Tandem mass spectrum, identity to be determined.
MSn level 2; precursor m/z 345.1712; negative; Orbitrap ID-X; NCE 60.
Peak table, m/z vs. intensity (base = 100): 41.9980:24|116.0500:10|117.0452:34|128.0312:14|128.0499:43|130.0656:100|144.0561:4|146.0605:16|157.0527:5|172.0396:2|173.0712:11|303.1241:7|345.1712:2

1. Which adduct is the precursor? [M-H]-
2. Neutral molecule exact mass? 346.1794
3. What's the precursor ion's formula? C21H21N4O-
4. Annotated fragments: 130.0656 C9H8N-; 128.0499 C9H6N-; 117.0452 C7H5N2-
5. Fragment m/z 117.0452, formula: C7H5N2-
6. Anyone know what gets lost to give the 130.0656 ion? C12H13N3O
7. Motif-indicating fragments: 41.9980 = cyanate
8. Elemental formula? C21H22N4O
9. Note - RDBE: 13
10. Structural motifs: amide, benzene ring, indole, imidazole
11. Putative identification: 2-(1H-INDOL-3-YL)-N-{[1-(PROPAN-2-YL)-1H-1,3-BENZODIAZOL-5-YL]METHYL}ACETAMIDE
12. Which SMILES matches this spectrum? CC(C)n1cnc2cc(CNC(=O)Cc3c[nH]c4ccccc34)ccc21
